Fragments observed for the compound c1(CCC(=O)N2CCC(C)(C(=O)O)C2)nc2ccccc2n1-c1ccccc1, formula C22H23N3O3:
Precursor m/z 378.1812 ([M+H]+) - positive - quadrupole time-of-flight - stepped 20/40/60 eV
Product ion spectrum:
<peaks>
249.1034, 100 = C16H13N2O+
378.1828, 52 = C22H24N3O3+
207.0920, 47 = C14H11N2+
206.0846, 16 = C14H10N2+
221.1081, 10 = C15H13N2+
</peaks>
Collision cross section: 194.9
